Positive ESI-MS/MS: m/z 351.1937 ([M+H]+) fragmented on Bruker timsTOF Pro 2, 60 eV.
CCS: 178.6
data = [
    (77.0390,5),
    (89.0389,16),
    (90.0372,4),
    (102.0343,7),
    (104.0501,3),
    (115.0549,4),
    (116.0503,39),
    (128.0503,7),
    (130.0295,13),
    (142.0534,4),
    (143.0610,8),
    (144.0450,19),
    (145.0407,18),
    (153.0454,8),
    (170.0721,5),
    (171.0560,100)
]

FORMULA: C19H22N6O
SMILES: CC(C)c1nnc2n1CCN(C(=O)c1ccccc1-n1cccn1)C2C
